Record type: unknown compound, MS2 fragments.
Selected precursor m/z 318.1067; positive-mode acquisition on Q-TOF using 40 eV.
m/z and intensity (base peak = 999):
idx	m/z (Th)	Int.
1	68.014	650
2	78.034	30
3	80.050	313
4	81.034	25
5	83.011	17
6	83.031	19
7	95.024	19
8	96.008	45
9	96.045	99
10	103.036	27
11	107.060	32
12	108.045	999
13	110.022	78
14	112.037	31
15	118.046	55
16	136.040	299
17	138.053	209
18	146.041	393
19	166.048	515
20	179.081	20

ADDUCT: [M+H]+
NEUTRAL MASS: 317.0987
PRECURSOR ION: C13H15F3N3O3+
FRAGMENTS: 166.048 C6H7F3NO+; 146.041 C6H6F2NO+; 138.053 C5H7F3N+; 136.040 C7H6NO2+; 118.046 C5H6F2N+; 110.022 C3H3F3N+; 108.045 C6H6NO+; 96.008 C4H2NO2+
FORMULA: C13H14F3N3O3
RDBE: 7
GROUPS: amide; lactam; trifluoromethyl
SMILES: O=C(NC1CCN(CC(F)(F)F)C1=O)c1conc1C1CC1
NAME: 3-cyclopropyl-N-[2-oxo-1-(2,2,2-trifluoroethyl)pyrrolidin-3-yl]-1,2-oxazole-4-carboxamide
